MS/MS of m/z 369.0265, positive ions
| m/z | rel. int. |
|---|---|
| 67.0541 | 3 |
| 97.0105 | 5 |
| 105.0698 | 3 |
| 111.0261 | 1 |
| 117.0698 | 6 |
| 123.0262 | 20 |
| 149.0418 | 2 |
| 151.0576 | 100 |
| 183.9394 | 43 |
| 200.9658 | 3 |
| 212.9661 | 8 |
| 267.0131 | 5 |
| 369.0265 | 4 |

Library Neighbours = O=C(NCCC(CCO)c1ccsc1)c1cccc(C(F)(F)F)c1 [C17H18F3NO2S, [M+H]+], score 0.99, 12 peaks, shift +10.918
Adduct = [M+H]+
Formula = C15H17BrN2O2S
Smiles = O=C(NCCC(CCO)c1cccs1)c1cncc(Br)c1
Instrument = Orbitrap ID-X
Collision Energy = NCE 30
